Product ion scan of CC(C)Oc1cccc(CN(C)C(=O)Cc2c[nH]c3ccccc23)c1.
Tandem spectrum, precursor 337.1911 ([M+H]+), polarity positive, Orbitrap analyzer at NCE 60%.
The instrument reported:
- MAJOR, above 30% of base peak: 107.0487
- MODERATE, 5-30%: 79.0538,95.0487,130.0647
- MINOR, below 5%: 149.0957,236.1067
